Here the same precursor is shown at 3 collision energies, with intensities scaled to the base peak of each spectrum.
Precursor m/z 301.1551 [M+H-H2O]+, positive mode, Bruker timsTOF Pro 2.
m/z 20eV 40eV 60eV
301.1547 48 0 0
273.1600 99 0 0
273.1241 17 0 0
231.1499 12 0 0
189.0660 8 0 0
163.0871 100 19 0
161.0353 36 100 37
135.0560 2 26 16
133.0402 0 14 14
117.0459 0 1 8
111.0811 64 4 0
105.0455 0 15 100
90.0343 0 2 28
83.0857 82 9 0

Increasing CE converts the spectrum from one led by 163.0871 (C9H11N2O+) to one led by 105.0455 (C6H5N2+).
Assign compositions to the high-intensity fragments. 273.1600 C16H21N2O2+; 273.1241 C15H17N2O3+; 231.1499 C14H19N2O+; 163.0871 C9H11N2O+; 161.0353 C8H5N2O2+; 135.0560 C7H7N2O+; 133.0402 C7H5N2O+; 111.0811 C7H11O+. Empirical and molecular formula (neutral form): C17H22N2O4. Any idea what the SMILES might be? CCOc1ccc(C#N)cc1NC(=O)CC(CC)(CC)C(=O)O. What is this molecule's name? 3-[(5-cyano-2-ethoxyphenyl)carbamoyl]-2,2-diethylpropanoic acid.
